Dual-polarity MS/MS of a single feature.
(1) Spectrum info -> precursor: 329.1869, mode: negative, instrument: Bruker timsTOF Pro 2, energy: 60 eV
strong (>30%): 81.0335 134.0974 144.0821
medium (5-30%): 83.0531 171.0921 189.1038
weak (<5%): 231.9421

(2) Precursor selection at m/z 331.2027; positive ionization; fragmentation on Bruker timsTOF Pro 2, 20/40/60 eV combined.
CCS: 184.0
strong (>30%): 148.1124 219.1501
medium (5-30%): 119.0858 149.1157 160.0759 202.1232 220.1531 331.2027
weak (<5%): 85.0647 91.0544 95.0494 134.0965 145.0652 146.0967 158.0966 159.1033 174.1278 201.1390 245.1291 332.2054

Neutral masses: 330.1942 from 329.1869 as [M-H]-, 330.1954 from 331.2027 as [M+H]+.
Which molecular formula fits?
C19H26N2O3
Can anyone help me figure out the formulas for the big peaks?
from the [M+H]+ precursor, 219.1501 C13H19N2O+; 202.1232 C13H16NO+; 160.0759 C10H10NO+; 148.1124 C10H14N+; 119.0858 C9H11+
Compound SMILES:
Cc1cc(C)c(N2CCC(NC(=O)C3(O)CCCC3)C2=O)c(C)c1
